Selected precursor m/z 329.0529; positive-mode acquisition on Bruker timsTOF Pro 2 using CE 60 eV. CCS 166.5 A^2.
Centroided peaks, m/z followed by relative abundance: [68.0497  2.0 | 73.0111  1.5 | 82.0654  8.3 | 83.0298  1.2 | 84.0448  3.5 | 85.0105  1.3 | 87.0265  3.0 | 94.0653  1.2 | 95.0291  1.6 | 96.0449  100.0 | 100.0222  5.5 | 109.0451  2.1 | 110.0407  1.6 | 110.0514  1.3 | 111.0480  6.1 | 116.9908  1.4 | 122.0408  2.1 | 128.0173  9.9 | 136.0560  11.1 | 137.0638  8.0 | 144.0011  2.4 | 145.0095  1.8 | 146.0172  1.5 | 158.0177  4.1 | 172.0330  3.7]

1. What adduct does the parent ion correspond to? [M+H]+
2. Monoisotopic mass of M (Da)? 328.0449
3. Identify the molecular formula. C14H14ClFN2O2S
4. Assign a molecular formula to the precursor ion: C14H15ClFN2O2S+
5. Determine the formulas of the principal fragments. 172.0330 C8H8ClFN+; 158.0177 C7H6ClFN+; 136.0560 C8H7FN+; 96.0449 C5H6NO+; 84.0448 C4H6NO+
6. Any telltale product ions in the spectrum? 109.0451 = fluorobenzyl
7. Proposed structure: Cc1cc(CSC(C)C(=O)Nc2ccc(F)cc2Cl)on1
